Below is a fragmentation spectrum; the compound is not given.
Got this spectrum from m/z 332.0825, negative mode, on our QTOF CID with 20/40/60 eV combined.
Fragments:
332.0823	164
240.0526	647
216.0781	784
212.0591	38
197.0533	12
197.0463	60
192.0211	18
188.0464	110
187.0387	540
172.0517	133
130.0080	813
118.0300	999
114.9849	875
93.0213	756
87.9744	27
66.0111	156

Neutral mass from [M-H]-: 332.0825 + 1.0073 = 333.0898 Da.
Mass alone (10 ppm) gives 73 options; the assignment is C14H15N5O3S, error +0.6 ppm, RDBE 10.
MS2 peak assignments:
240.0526 C11H6N5O2-, loss of C3H8OS
212.0591 C10H6N5O-, loss of C4H8O2S
130.0080 C3H4N3OS-, loss of C11H10N2O2
66.0111 C2N3-, loss of C12H14N2O3S
Bond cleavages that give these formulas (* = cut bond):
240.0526 *Oc1ccc(-c2noc(Cn3cnnc3*)n2)cc1
130.0080 *n1cnnc1S(C)=O
66.0111 *c1nncn1*
We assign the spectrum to 3-(4-ethoxyphenyl)-5-[(3-methanesulfinyl-4H-1,2,4-triazol-4-yl)methyl]-1,2,4-oxadiazole, formula C14H15N5O3S, SMILES CCOc1ccc(-c2noc(Cn3cnnc3S(C)=O)n2)cc1.
